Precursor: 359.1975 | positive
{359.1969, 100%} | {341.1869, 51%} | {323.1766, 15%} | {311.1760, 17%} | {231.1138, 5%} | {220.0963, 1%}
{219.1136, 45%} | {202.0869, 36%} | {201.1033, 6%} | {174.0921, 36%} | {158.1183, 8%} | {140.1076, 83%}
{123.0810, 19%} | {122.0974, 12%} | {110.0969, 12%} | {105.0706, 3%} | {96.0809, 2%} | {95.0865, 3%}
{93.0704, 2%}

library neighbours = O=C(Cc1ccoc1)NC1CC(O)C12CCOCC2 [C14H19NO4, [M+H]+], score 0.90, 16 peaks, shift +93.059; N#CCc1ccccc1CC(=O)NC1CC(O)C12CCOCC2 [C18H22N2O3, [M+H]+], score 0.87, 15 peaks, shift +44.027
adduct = [M+H]+
neutral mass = 358.1893
formula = C20H26N2O4
neutral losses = H2O (water) to 341.1869, H4O2 (two waters) to 323.1766
groups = amide; lactam; alcohol; benzene ring
smiles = O=C(Cc1ccc(N2CCCC2=O)cc1)NC1CC(O)C12CCOCC2
instrument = Bruker timsTOF Pro 2
collision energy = 20 eV
ccs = 180.0
